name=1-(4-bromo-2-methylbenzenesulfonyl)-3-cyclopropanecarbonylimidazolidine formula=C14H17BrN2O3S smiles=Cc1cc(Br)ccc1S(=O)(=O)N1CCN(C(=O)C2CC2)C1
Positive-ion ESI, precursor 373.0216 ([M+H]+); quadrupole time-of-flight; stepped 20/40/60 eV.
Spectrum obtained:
**major (over 30%)** 112.0763; 168.9650; 304.9957
**moderate (5 to 30%)** 69.0343; 89.0394; 90.0471; 123.0919; 232.9266; 275.9699; 373.0223
**minor (up to 5%)** 135.0228; 196.9712
Collision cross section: 178.0
